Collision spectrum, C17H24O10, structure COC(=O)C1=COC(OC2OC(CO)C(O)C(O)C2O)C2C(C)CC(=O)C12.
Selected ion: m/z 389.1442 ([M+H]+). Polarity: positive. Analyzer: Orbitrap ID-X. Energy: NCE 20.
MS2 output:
mz,intensity,formula
139.0391,2,C7H7O3+
149.0599,2,C9H9O2+
177.0551,3,C10H9O3+
195.0654,100,C10H11O4+
213.0763,7,C10H13O5+
227.0919,15,C11H15O5+
